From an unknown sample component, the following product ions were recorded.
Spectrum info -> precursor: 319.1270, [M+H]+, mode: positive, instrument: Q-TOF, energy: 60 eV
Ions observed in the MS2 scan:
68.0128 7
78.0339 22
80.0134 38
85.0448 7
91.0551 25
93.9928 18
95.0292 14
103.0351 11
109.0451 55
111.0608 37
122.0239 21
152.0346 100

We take [M+H]+, so the intact neutral weighs 319.1270 - 1.0073 = 318.1197 Da.
Accurate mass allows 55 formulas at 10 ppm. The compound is C14H17F3N2O3 (+1.9 ppm, 6 rings plus double bonds).
Product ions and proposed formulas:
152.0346 C7H6NO3+, loss of C7H12F3N
111.0608 C7H8F+, loss of C7H10F2N2O3
109.0451 C7H6F+, loss of C7H12F2N2O3
80.0134 C4H2NO+, loss of C10H16F3NO2
78.0339 C5H4N+, loss of C9H14F3NO3
Match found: C14H17F3N2O3 / O=C(NC1CCCC(C(F)(F)F)C1)c1noc2c1COCC2
Note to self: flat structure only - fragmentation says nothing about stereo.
